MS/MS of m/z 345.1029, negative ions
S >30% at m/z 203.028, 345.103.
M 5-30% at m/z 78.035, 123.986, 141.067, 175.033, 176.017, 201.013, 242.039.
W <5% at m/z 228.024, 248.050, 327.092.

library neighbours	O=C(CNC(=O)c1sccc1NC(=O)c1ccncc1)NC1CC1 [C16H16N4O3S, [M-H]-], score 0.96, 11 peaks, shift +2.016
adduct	[M-H]-
candidate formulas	C16H18N4O3S (+0.6 ppm), C11H13F3N8O2 (-3.4 ppm), C9H21ClFN6O3P (+4.8 ppm), C12H20ClN6O2P (+8.1 ppm), C11H16F2N8OS (-9.8 ppm); 88 CHNOPSFCl formulas within 10 ppm
formula	C16H18N4O3S
fragments	248.050 C11H10N3O2S-; 242.039 C12H8N3OS-; 203.028 C10H7N2OS-; 201.013 C10H5N2OS-; 175.033 C9H7N2S-; 141.067 C6H9N2O2-; 123.986 C5H2NOS-; 78.035 C5H4N-
smiles	C(NC(=O)c1sccc1NC(=O)c1ccncc1)C(=O)NCCC
name	N-(2-{[(propylcarbamoyl)methyl]carbamoyl}thiophen-3-yl)pyridine-4-carboxamide
instrument	Bruker timsTOF Pro 2
collision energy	stepped 20/40/60 eV
ccs	178.9
